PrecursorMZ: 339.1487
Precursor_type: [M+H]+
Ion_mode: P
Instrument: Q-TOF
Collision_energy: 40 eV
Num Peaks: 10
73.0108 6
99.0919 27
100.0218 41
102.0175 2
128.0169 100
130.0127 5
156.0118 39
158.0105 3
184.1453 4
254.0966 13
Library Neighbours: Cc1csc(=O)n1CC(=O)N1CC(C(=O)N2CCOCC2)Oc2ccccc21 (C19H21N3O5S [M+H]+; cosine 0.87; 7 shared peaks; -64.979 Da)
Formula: C15H22N4O3S
Fragments: 254.0966 C11H16N3O2S+, 156.0118 C6H6NO2S+, 128.0169 C5H6NOS+, 100.0218 C4H6NS+, 99.0919 C5H11N2+
Smiles: Cc1csc(=O)n1CC(=O)N1CCN(CC(=O)NC2CC2)CC1
